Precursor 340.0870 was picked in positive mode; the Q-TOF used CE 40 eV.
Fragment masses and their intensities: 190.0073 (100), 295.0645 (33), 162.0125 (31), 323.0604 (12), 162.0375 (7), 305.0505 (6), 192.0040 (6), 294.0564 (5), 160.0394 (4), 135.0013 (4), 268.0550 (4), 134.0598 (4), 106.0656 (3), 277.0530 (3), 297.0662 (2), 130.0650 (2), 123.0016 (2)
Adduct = [M+H]+
Candidate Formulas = C16H19ClNO3P (+1.8 ppm), C16H13N5O2S (+2.1 ppm), C20H15ClFNO (-8.5 ppm), C7H20F2N5O2PS2 (+9.8 ppm); 94 CHNOPSFCl formulas within 10 ppm
Formula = C16H13N5O2S
Fragments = 323.0604 C16H11N4O2S+; 305.0505 C16H9N4OS+; 295.0645 C15H11N4OS+; 294.0564 C15H10N4OS+; 190.0073 C8H4N3OS+; 162.0125 C7H4N3S+; 160.0394 C9H6NO2+; 134.0598 C8H8NO+
Neutral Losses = H3N (ammonia) to 323.0604, CH3NO (formamide (or NH3 + CO)) to 295.0645
Smiles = Cc1ccc(C(N)=O)cc1NC(=O)c1csc(-c2cnccn2)n1
Name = N-(5-carbamoyl-2-methylphenyl)-2-(pyrazin-2-yl)-1,3-thiazole-4-carboxamide
